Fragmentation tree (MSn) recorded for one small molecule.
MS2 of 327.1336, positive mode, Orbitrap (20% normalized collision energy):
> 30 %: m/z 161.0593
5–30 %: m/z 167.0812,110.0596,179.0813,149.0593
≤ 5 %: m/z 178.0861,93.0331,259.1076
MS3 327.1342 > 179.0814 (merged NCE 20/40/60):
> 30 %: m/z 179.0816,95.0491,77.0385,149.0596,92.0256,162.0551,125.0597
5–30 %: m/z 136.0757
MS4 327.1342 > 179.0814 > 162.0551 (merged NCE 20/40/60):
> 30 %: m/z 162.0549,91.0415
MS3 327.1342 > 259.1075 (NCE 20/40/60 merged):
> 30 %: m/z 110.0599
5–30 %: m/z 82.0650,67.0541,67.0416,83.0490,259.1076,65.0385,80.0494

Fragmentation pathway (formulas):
C18H19N2O4+ -(C9H8O2)-> C9H11N2O2+ -(H3N)-> C9H8NO2+
C18H19N2O4+ -(C4H4O)-> C14H15N2O3+
1. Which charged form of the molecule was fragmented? [M+H]+
2. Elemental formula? C18H18N2O4
3. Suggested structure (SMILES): O(C)c1cccc(NC(=O)NCC(c2ccco2)c2ccco2)c1
